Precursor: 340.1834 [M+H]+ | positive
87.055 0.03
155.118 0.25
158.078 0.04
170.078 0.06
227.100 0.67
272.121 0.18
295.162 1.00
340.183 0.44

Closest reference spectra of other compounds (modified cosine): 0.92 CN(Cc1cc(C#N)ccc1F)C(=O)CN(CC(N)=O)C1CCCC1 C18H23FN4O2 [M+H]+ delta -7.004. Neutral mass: 339.1758. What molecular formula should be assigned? C17H23F2N3O2. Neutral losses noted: CH3NO (formamide (or NH3 + CO)) to 295.162. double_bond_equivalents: 7. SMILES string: C1CCC(N(CC(N)=O)CC(=O)NCCc2c(F)cccc2F)C1. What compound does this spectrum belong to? 2-[(carbamoylmethyl)(cyclopentyl)amino]-N-[2-(2,6-difluorophenyl)ethyl]acetamide. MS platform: Bruker timsTOF Pro 2. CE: 20 eV. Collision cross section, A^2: 178.6.
